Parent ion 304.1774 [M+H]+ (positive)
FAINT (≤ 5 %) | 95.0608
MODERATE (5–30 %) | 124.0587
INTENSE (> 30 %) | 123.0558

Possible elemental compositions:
C15H21N5O2 (+2.0 ppm), C13H26N3O3P (-3.5 ppm), C15H29NOS2 (+3.5 ppm), C14H26ClN3O2 (-4.1 ppm), C9H23F2N5O4 (-5.6 ppm); 14 CHNOPSFCl formulas within 10 ppm
Which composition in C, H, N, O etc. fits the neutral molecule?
C15H21N5O2
Calculated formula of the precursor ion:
C15H22N5O2+
What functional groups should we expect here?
amide, pyrazole
Give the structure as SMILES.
O=C(NC1CCCC1Oc1cnn(C)c1)c1nn(C)cc1C
MS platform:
Bruker timsTOF Pro 2
Energy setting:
60 eV
CCS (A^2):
174.2
